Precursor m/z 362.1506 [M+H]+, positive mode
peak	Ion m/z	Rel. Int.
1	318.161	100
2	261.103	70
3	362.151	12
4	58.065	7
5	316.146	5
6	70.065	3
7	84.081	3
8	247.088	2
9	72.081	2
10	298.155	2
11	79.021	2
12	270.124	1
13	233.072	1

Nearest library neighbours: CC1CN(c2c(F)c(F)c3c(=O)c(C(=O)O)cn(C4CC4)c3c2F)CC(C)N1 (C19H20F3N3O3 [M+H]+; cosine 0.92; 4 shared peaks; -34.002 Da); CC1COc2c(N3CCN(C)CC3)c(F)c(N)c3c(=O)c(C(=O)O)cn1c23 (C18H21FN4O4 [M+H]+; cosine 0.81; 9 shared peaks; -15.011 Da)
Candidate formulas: C14H19N9OS (0.0 ppm), C18H20FN3O4 (-1.3 ppm), C13H20F5N3O3 (+2.3 ppm); 41 CHNOPSFCl formulas within 5 ppm
Elemental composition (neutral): C18H20FN3O4
Output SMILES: CC1COc2c(N3CCN(C)CC3)c(F)cc3c(=O)c(C(=O)O)cn1c23
What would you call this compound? Levofloxacin
Which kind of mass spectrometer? Orbitrap ID-X
Energy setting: NCE 30
